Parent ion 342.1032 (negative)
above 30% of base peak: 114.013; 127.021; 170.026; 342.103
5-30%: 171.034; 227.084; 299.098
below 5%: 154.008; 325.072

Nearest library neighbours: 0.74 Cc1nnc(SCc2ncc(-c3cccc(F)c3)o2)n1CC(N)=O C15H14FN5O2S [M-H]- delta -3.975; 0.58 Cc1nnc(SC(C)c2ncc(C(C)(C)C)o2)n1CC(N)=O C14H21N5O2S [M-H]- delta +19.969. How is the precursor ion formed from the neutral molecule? [M-H]-. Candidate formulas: C16H17N5O2S (+0.5 ppm), C13H18ClF4N3O (+8.8 ppm), C11H20F6NO2P (-9.1 ppm); 67 CHNOPSFCl formulas within 10 ppm. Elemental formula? C16H17N5O2S. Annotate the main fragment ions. 299.098 C15H15N4OS-, 171.034 C5H7N4OS-, 114.013 C3H4N3S-. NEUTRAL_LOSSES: CHNO (isocyanic acid) to 299.098. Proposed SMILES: Cc1nnc(SC(C)c2ncc(-c3ccccc3)o2)n1CC(N)=O. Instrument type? Bruker timsTOF Pro 2. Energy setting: 20 eV. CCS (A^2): 179.2.
